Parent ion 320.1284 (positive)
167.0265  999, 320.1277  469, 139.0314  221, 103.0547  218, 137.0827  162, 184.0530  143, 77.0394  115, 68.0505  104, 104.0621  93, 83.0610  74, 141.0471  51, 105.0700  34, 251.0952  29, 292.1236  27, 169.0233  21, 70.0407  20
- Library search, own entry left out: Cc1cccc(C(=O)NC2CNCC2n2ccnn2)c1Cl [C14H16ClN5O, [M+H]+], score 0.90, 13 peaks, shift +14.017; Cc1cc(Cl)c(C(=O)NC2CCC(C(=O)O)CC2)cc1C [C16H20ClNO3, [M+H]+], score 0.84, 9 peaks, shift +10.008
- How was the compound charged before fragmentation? [M+H]+
- What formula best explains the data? C15H18ClN5O
- What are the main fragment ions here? 167.0265 C9H8ClO+; 139.0314 C8H8Cl+; 103.0547 C8H7+
- Any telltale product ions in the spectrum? 77.0394 = phenyl
- Any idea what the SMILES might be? C1(NC(=O)c2cc(C)c(C)cc2Cl)CNCC1n1ccnn1
- Instrument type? Bruker timsTOF Pro 2
- Energy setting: 20/40/60 eV combined
- CCS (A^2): 175.6
